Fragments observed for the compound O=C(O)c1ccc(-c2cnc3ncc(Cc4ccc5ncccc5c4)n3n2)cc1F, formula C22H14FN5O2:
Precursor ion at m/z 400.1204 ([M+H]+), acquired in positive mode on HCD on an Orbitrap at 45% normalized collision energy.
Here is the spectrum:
tall: 143.073 / 166.065 / 167.073 / 169.076 / 181.076 / 208.087 | medium: 235.098 / 354.114 [C21H13FN5+]
